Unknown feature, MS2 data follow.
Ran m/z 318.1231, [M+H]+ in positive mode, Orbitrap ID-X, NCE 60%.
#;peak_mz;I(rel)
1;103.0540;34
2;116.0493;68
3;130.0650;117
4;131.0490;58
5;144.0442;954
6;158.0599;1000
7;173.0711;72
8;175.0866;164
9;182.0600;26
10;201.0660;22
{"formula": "C19H15N3O2", "smiles": "O=C(NCc1ccc(-c2ccoc2)nc1)c1c[nH]c2ccccc12"}
